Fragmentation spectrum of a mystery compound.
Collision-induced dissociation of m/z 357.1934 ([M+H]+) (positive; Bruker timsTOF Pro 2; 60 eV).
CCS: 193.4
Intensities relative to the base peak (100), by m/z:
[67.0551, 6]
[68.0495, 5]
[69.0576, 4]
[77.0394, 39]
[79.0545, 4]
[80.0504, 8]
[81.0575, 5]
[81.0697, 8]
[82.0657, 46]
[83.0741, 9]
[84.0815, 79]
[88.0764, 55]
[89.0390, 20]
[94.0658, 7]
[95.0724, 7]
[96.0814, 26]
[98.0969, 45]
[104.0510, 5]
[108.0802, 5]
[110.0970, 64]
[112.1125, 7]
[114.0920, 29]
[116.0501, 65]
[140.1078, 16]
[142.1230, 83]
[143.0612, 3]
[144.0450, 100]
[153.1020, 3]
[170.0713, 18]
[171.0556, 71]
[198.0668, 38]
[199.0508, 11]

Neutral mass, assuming [M+H]+: 357.1934 - 1.0073 = 356.1861 Da.
Even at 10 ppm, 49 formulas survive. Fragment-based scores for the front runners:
C17H21FN8 -3.4 ppm, 87%
C19H24N4O3 +3.6 ppm, 100%
C14H22F2N8O -6.6 ppm, 94%
C24H24N2O -7.7 ppm, 92%
Assigned: C19H24N4O3; ppm error +3.6; rings + double bonds 10.
Major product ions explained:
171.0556 C10H7N2O+, loss of C9H18N2O2
142.1230 C8H16NO+, loss of C11H9N3O2
110.0970 C7H12N+, loss of C12H13N3O3
98.0969 C6H12N+, loss of C13H13N3O3
88.0764 C4H10NO+, loss of C15H15N3O2
84.0815 C5H10N+, loss of C14H15N3O3; tetrahydropyridinium (piperidine type)
82.0657 C5H8N+, loss of C14H17N3O3
Portions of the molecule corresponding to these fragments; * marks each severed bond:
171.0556 *c1cnc(Oc2ccccc2)cn1
142.1230 *C1CCN(CCOC)CC1
110.0970 *CCN1CCC(*)CC1
98.0969 *CN1CCC(*)CC1
These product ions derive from COCCN1CCC(NC(=O)c2cnc(Oc3ccccc3)cn2)CC1, molecular formula C19H24N4O3.
